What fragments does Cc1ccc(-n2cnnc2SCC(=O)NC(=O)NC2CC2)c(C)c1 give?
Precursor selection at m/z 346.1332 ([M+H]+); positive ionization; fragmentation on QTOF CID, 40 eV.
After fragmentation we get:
289.076 (25) C13H13N4O2S+
246.071 (80) C12H12N3OS+
218.076 (100) C11H12N3S+
203.052 (14)
191.065 (19)
164.054 (88)
160.100 (11)
156.082 (14)
CCS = 183.9
